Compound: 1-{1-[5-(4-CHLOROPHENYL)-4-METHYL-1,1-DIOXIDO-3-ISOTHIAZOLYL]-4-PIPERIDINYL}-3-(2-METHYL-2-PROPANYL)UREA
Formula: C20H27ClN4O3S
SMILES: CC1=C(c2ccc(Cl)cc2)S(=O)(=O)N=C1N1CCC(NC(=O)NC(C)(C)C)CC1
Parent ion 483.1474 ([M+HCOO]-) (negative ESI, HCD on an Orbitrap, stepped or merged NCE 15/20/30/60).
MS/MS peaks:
41.9980	3	CNO-
44.9976	48
115.0871	6	C5H11N2O-
176.0265	4
196.1443	2	C10H18N3O-
204.0452	2
239.9881	6
254.9995	11	C10H8ClN2O2S-
257.0840	2
268.0073	7
274.1112	3	C15H17ClN3-
338.0728	100	C15H17ClN3O2S-
364.0517	2	C16H15ClN3O3S-
437.1412	62	C20H26ClN4O3S-
483.1472	3
